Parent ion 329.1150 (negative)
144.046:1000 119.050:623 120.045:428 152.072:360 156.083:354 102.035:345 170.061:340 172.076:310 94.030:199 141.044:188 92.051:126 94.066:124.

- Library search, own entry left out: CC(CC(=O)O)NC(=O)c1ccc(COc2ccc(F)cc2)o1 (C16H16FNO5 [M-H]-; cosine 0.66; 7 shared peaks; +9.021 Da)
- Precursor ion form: [M-H]-
- Neutral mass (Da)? 330.1216
- From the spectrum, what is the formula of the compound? C17H18N2O5
- Product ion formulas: 156.083 C11H10N-; 152.072 C8H10NO2-; 144.046 C9H6NO-; 120.045 C7H6NO-; 119.050 C8H7O-
- How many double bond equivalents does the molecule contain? 10
- MS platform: Bruker timsTOF Pro 2
- Collision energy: 60 eV
- CCS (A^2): 188.8
